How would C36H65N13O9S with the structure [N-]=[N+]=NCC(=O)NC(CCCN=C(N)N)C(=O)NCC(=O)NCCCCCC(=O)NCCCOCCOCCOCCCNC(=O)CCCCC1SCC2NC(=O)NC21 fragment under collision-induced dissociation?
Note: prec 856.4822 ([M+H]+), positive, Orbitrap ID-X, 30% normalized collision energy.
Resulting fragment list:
S >30%	284.1432
M 5-30%	171.1491, 212.1142, 228.1706, 405.2254
W <5%	154.0858, 154.1226, 181.1333, 227.0856, 284.1066, 447.2646
